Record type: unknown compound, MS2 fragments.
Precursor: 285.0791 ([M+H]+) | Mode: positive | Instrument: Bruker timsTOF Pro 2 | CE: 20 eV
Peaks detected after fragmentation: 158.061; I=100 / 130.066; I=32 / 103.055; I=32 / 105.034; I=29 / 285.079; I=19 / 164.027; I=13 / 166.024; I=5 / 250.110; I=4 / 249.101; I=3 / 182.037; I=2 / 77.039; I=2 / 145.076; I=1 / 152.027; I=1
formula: C16H13ClN2O
smiles: c1cccc(NCc2coc(-c3ccccc3)n2)c1Cl
